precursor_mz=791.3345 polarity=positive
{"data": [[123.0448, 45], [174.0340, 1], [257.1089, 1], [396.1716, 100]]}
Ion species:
[2M+H]+
Give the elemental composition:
C22H22FN3O3
Major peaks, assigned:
396.1716 C22H23FN3O3+
What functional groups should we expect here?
amide; benzene ring; pyridine; piperidine; furan; aryl fluoride
Annotation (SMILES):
Cc1cc(C(=O)NC2CCN(C(=O)c3cnc4ccc(F)cc4c3)CC2)c(C)o1
Instrument:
Bruker timsTOF Pro 2
Collision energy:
stepped 20/40/60 eV
CCS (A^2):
283.6
